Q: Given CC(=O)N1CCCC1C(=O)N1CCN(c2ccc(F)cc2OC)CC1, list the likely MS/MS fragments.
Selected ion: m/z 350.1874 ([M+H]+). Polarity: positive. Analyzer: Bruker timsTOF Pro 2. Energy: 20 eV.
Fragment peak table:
strong (>30%): 112.0759 [C6H10NO+] 140.0710 [C7H10NO2+] 350.1886 [C18H25FN3O3+]
medium (5-30%): 211.1246 [C11H16FN2O+]
weak (<5%): 70.0652 [C4H8N+] 308.1769 [C16H23FN3O2+]
